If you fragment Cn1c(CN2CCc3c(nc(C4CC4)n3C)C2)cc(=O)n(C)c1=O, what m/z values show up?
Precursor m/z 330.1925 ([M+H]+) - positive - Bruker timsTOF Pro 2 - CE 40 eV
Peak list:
330.1928 0.071 (C17H24N5O2+) | 190.1343 0.127 (C11H16N3+) | 176.1190 0.130 (C10H14N3+) | 161.1079 0.095 (C10H13N2+) | 149.1079 1.000 (C9H13N2+) | 148.1003 0.207 (C9H12N2+) | 147.0929 0.060 (C9H11N2+) | 133.0765 0.047 (C8H9N2+)
CCS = 180.1
